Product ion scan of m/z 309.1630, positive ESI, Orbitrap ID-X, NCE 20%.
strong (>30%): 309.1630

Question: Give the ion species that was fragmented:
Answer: [M+H]+
Question: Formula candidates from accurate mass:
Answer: C16H24N2O2S (-0.4 ppm), C16H21F5 (-2.0 ppm), C9H24N8S2 (-2.6 ppm), C9H21FN8OS (+4.6 ppm); 13 CHNOPSFCl formulas within 5 ppm
Question: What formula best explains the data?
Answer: C16H24N2O2S
Question: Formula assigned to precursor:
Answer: C16H25N2O2S+
